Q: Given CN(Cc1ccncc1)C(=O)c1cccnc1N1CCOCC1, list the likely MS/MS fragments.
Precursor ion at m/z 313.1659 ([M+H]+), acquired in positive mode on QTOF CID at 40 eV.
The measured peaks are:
ABUNDANT (above 30% of base peak):
107.061 [C6H7N2+], 122.084 [C7H10N2+], 145.077 [C9H9N2+], 161.072 [C9H9N2O+]
LESS ABUNDANT (5-30%):
92.050 [C6H6N+], 121.076 [C7H9N2+], 133.077 [C8H9N2+], 147.055 [C8H7N2O+], 191.082 [C10H11N2O2+]
LOW ABUNDANCE (below 5%):
80.049 [C5H6N+], 91.054, 119.061 [C7H7N2+], 135.092 [C8H11N2+], 163.087 [C9H11N2O+], 173.071 [C10H9N2O+]
